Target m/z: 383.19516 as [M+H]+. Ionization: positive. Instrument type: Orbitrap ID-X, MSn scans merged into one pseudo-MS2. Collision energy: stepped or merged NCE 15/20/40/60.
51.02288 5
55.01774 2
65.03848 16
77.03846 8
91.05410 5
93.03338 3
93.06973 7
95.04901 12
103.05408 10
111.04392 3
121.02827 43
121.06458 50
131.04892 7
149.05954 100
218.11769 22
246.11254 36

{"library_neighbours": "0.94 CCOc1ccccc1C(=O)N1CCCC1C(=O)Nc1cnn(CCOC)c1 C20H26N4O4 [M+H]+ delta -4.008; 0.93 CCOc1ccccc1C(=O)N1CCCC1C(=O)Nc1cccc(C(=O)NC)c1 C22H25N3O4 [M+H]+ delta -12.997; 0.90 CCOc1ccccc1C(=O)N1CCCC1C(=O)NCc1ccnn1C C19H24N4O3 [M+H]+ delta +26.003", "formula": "C22H26N2O4", "fragments": "246.11254 C14H16NO3+, 218.11769 C13H16NO2+, 149.05954 C9H9O2+, 121.06458 C8H9O+, 121.02827 C7H5O2+, 103.05408 C8H7+, 95.04901 C6H7O+, 65.03848 C5H5+", "smiles": "CCOc1ccccc1C(=O)N1CCCC1C(=O)NCCc1ccc(O)cc1"}
